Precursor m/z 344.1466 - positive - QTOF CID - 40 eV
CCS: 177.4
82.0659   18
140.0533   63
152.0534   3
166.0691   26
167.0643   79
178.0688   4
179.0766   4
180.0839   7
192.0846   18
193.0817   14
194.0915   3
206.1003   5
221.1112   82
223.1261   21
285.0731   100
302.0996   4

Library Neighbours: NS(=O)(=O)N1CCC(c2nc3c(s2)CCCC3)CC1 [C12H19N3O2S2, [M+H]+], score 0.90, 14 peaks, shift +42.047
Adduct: [M+H]+
Formula: C15H25N3O2S2
Fragments: 285.0731 C12H17N2O2S2+, 221.1112 C12H17N2S+, 167.0643 C8H11N2S+, 166.0691 C9H12NS+, 140.0533 C7H10NS+
Groups: sulfonamide, piperidine, thiazole
Smiles: CC(C)NS(=O)(=O)N1CCC(c2nc3c(s2)CCCC3)CC1
